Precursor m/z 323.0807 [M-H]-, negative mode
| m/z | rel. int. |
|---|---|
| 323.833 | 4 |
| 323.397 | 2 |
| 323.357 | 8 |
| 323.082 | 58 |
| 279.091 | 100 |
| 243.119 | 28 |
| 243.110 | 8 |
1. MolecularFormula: C15H17ClN2O4
2. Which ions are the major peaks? 279.091 C14H16ClN2O2-
3. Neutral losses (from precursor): CO2 (carbon dioxide) to 279.091
4. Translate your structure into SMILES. O=C(CN1CCCCCC1=O)Nc1cc(Cl)cc(C(=O)O)c1
5. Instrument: Bruker timsTOF Pro 2
6. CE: 20/40/60 eV combined
7. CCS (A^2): 184.1
